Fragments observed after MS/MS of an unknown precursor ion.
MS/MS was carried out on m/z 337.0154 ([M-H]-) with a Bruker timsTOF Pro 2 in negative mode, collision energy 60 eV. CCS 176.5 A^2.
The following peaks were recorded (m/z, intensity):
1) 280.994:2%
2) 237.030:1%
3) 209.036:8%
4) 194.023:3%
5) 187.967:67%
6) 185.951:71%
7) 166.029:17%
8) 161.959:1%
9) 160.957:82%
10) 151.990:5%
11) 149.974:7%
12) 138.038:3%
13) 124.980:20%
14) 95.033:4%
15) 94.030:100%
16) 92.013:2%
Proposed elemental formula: C15H12Cl2N2O3. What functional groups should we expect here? amide; benzene ring; pyridine; aryl chloride. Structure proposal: O=C(NC1CCOc2c1ccc(Cl)c2Cl)c1cccc(=O)[nH]1. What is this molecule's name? N-(7,8-dichloro-3,4-dihydro-2H-1-benzopyran-4-yl)-6-oxo-1,6-dihydropyridine-2-carboxamide.
